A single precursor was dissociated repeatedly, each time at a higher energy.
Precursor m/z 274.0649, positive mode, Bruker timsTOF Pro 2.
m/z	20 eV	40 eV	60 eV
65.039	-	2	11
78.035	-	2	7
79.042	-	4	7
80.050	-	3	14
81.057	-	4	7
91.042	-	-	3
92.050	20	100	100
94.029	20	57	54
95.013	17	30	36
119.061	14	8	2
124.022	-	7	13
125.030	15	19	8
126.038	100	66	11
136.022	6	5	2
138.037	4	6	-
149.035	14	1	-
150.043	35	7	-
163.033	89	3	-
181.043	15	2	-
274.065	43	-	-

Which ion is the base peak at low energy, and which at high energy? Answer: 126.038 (C6H8NS+) and 92.050 (C6H6N+), respectively.
Question: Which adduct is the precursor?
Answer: [M+H]+
Question: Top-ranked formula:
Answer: C13H11N3O2S
Question: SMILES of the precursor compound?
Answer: Cc1cccnc1SCc1noc(-c2ccco2)n1
